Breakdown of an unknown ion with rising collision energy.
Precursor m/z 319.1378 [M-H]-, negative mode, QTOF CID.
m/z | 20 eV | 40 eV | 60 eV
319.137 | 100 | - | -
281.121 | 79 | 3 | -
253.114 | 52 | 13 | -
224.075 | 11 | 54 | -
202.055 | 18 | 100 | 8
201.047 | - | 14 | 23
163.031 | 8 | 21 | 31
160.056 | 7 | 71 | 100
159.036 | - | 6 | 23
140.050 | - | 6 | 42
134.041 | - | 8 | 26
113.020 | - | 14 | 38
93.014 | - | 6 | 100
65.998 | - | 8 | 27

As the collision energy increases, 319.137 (C16H17F2N4O-) gives way to 93.014 (C6H2F-) as the dominant ion.
{"formula": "C16H18F2N4O", "smiles": "Cc1n[nH]nc1C(=O)N(Cc1cc(F)ccc1F)C1CCCC1"}
